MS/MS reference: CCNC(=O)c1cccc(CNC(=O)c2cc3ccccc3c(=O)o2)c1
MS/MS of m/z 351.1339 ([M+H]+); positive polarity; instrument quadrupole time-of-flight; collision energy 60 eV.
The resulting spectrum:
BIG PEAKS (30-100%): 89.039 [C7H5+],91.054 [C7H7+],117.034 [C8H5O+],119.049 [C8H7O+],145.029 [C9H5O2+]
MID-SIZE PEAKS (5-30%): 77.039 [C6H5+],107.049 [C7H7O+],177.070,178.078,189.070,191.084,204.081
